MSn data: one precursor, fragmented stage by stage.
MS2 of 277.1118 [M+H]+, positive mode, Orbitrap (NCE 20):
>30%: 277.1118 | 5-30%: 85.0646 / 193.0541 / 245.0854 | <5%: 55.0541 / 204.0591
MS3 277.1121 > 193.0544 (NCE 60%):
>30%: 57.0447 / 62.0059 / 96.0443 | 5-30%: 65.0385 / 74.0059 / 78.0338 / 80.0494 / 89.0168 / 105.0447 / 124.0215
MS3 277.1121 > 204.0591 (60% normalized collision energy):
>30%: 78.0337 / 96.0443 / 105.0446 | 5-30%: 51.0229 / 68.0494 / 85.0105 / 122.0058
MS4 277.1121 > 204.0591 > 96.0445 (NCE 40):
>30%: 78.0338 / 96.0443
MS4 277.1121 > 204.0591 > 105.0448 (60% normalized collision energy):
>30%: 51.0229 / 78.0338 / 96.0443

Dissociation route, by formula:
C13H17N4OS+ -(C5H8O)-> C8H9N4S+
C13H17N4OS+ -(C3H7NO)-> C10H10N3S+
{"formula": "C13H16N4OS", "smiles": "COC1CC(N(C)c2nnc(-c3ccccn3)s2)C1"}
